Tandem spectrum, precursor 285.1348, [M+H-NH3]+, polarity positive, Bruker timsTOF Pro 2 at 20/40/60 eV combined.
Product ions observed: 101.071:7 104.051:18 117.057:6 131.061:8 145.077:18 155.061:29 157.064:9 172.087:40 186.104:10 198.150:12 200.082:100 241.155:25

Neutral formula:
C15H19N5O2
Present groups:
amide, aniline nitrogen, benzene ring, pyrazole
What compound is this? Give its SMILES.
CN(CCC(N)=O)C(=O)c1cccc(Nc2cnn(C)c2)c1
